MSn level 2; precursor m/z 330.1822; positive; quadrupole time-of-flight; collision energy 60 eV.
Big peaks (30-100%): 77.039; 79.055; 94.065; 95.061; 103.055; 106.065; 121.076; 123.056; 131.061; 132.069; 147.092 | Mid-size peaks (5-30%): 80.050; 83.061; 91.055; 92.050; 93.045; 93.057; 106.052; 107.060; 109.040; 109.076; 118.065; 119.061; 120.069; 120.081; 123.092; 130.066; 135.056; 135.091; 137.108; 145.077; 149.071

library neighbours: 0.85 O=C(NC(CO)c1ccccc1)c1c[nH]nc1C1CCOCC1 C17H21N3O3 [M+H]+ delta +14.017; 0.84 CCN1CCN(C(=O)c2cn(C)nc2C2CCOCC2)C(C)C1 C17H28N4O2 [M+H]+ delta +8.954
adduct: [M+H]+
neutral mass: 329.1739
formula: C18H23N3O3
fragments: 147.092 C9H11N2+; 132.069 C8H8N2+; 123.056 C6H7N2O+; 121.076 C7H9N2+; 106.065 C7H8N+; 103.055 C8H7+; 95.061 C5H7N2+; 77.039 C6H5+
diagnostic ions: 91.055 = benzyl/tropylium; 77.039 = phenyl
smiles: Cn1cc(C(=O)NC(CO)c2ccccc2)c(C2CCOCC2)n1
